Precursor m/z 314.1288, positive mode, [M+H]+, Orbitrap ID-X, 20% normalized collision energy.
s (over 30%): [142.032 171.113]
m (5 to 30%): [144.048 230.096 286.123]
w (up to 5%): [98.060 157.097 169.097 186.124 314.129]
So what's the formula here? C12H19N5O3S
Structure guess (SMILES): COC(=O)N1CCN(CCNC(=O)c2snnc2C)CC1
